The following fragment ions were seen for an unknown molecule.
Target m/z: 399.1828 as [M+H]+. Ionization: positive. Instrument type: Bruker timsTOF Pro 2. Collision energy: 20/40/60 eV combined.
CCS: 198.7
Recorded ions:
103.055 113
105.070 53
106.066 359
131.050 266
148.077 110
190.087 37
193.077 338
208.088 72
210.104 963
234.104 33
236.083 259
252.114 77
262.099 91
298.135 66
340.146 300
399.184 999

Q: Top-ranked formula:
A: C24H22N4O2
Q: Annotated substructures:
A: amide; benzene ring; imidazole
Q: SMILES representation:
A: CC(=O)NC(CC(=O)Nc1cccc(-c2nc3ccccc3[nH]2)c1)c1ccccc1
